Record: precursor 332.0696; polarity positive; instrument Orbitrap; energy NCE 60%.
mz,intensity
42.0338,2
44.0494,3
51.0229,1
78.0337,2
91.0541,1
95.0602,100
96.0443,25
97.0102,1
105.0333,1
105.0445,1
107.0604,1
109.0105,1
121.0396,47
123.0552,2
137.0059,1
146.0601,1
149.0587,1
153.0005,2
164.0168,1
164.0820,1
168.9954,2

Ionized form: [M+H]+. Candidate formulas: C15H13N3O4S (-1.1 ppm), C23H9NO2 (-3.0 ppm), C9H19Cl2N5O2S (-4.0 ppm); 41 CHNOPSFCl formulas within 5 ppm. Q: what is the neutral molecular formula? C15H13N3O4S. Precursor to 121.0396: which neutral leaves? C9H9NO3S.
